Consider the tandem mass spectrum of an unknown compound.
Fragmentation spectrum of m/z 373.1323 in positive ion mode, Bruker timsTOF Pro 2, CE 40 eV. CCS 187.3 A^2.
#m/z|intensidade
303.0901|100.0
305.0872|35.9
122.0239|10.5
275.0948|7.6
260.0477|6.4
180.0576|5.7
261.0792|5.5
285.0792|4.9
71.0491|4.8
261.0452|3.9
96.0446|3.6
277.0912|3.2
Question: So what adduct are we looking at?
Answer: [M+H]+
Question: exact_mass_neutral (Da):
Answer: 372.1241
Question: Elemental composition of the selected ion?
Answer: C20H22ClN2O3+
Question: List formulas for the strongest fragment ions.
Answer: 303.0901 C16H16ClN2O2+, 275.0948 C15H16ClN2O+, 261.0792 C14H14ClN2O+, 180.0576 C10H11ClN+, 122.0239 C6H4NO2+
Question: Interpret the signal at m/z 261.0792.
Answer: C14H14ClN2O+
Question: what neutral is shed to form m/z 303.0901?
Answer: C4H6O
Question: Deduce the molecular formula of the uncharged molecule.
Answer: C20H21ClN2O3
Question: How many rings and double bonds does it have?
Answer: 11
Question: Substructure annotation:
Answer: amide, benzene ring, pyridine, aryl chloride
Question: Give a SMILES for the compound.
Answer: C1(Oc2cc(C(=O)N3CCCCc4c(Cl)cccc43)ccn2)CCOC1
